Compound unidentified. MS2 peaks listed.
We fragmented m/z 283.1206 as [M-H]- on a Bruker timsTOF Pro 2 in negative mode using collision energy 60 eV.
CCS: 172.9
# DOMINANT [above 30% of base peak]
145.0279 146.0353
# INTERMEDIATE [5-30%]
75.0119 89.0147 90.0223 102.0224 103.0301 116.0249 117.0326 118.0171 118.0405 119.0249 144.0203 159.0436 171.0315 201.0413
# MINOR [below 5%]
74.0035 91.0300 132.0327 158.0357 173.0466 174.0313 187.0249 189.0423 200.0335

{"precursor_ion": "C15H15N4O2-", "fragments": "201.0413 C9H5N4O2-; 171.0315 C8H3N4O-; 146.0353 C7H4N3O-; 144.0203 C7H2N3O-; 118.0405 C6H4N3-", "formula": "C15H16N4O2", "smiles": "C1CC1(CNC(=O)c1cc2c(=O)[nH]cnc2cn1)C1CC1"}
